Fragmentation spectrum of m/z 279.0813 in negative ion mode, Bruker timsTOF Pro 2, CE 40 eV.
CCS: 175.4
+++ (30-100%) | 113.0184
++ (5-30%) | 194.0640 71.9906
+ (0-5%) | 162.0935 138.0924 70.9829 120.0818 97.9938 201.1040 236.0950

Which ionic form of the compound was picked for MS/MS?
[M-H]-
Possible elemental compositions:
C13H16N2O3S (+1.5 ppm), C10H15ClF2N4O (-6.0 ppm), C15H17ClO3 (+7.0 ppm), C14H17O4P (+7.6 ppm); 33 CHNOPSFCl formulas within 10 ppm
Which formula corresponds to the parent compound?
C13H16N2O3S
Fragmentation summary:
138.0924 C8H12NO-; 120.0818 C8H10N-; 113.0184 C4H5N2S-
2D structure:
O=C(O)c1csc(CNC(=O)C2CC3CCC2C3)n1
